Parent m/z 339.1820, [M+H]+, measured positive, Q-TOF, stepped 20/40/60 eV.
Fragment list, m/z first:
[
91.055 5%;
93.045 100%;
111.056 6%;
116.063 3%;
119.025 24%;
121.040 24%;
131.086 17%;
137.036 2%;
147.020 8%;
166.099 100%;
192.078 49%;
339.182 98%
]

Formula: C19H22N4O2
Groups: amide, urea, benzene ring, pyridine
Smiles: CN(C)C(=O)c1cc(NC(=O)NCc2ccc(C3CC3)cc2)ccn1
